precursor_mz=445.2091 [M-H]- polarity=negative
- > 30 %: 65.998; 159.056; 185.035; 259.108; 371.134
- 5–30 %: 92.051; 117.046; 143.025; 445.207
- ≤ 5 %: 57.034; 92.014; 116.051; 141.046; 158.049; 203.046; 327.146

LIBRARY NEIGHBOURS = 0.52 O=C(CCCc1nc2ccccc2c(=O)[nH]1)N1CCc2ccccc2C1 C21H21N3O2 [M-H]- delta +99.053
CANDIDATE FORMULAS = C22H30N4O6 (-0.4 ppm), C31H27FN2 (+1.2 ppm), C17H33F3N4O4S (-2.4 ppm), C15H27FN10O5 (+3.1 ppm), C18H38O10S (-4.9 ppm); 72 CHNOPSFCl formulas within 5 ppm
FORMULA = C22H30N4O6
PRECURSOR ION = C22H29N4O6-
GROUPS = amide, carbamate, benzene ring
SMILES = CC(C)(C)OC(=O)Nc1ccc(-c2cc(C(=O)NCCCCCCC(=O)NO)no2)cc1
INSTRUMENT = Orbitrap ID-X
COLLISION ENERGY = stepped or merged NCE 15/20/60
